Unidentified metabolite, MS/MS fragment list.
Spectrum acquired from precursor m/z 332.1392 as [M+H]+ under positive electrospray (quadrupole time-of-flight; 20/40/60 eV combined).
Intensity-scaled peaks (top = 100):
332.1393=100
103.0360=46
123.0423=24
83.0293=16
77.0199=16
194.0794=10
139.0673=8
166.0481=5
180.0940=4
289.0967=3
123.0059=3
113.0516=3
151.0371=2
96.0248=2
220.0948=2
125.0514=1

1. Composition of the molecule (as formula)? C15H17F4N3O
2. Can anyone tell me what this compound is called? 1-(5-fluoropyridin-2-yl)-4-[1-(trifluoromethyl)cyclobutanecarbonyl]piperazine
3. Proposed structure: O=C(N1CCN(c2ccc(F)cn2)CC1)C1(C(F)(F)F)CCC1
